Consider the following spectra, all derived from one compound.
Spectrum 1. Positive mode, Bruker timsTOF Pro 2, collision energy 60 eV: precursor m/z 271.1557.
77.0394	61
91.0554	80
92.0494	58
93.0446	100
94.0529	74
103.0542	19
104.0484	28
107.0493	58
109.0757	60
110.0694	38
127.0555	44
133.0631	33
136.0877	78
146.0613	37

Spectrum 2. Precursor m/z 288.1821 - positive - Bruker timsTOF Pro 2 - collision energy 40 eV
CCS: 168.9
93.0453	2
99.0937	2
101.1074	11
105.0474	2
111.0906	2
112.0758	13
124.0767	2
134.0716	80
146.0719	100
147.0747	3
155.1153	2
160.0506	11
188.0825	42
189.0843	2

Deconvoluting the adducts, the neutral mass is 270.1484 from 271.1557 as [M+H]+, 270.1483 from 288.1821 as [M+NH4]+.
{"formula": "C15H18N4O", "fragments": "from the [M+NH4]+ precursor, 146.0719 C8H8N3+; 134.0716 C7H8N3+", "smiles": "Cc1cncnc1N1CCNC(c2ccc(O)cc2)C1"}
